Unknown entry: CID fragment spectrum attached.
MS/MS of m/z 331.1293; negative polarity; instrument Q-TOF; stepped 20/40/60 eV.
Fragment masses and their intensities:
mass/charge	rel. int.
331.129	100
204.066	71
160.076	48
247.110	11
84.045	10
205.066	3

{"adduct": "[M-H]-", "neutral_mass": "332.1372", "precursor_ion": "C17H19N2O5-", "formula": "C17H20N2O5", "rdbe": "9", "smiles": "O=C(O)CC1CN(C(=O)c2cccc(N3CCCC3=O)c2)CCO1"}
